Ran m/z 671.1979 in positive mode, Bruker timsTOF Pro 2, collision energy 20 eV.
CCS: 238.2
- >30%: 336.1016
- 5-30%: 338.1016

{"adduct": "[2M+H]+", "formula": "C15H17N3O4S"}
